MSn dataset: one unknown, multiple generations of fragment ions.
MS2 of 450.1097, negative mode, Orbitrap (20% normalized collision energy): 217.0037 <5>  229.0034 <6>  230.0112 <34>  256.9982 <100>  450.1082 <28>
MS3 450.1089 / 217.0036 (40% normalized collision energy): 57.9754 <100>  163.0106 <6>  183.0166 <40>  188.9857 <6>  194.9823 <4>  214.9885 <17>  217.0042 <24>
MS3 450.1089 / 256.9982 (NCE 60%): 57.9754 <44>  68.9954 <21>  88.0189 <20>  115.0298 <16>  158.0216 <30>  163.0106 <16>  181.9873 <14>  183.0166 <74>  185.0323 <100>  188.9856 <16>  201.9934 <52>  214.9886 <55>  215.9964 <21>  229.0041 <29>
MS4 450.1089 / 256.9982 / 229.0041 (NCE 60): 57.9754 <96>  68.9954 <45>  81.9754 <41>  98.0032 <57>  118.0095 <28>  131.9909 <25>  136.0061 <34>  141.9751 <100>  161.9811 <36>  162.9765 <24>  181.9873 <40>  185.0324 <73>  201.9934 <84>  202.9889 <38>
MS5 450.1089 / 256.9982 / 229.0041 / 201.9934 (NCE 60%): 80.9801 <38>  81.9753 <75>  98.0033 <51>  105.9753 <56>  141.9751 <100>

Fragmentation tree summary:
C21H19F3N3O3S-, minus C13H15NO3 gives C8H4F3N2S-
Adduct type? [M-H]-. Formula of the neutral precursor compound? C21H20F3N3O3S. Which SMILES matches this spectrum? COc1cc2c(cc1OC)CN(C(=O)CSc1nc(C)cc(C(F)(F)F)c1C#N)CC2.
